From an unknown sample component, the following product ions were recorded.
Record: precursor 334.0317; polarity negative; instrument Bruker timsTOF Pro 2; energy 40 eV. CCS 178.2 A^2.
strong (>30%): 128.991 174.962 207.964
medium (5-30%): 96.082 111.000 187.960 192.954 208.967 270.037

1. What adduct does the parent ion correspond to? [M-H]-
2. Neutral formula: C13H15ClFNO4S
3. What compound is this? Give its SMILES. CC1CC(C(=O)O)CCN1S(=O)(=O)c1cccc(Cl)c1F
